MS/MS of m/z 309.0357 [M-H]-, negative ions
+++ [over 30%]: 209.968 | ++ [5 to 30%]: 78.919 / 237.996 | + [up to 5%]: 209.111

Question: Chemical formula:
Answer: C12H15BrN4O
Question: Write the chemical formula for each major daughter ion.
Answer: 209.968 C7H5BrN3-, 78.919 Br-
Question: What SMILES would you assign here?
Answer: CCn1c(NC(=O)CNC)nc2ccc(Br)cc21
Question: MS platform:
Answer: Bruker timsTOF Pro 2
Question: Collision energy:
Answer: 40 eV
Question: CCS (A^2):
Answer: 164.7
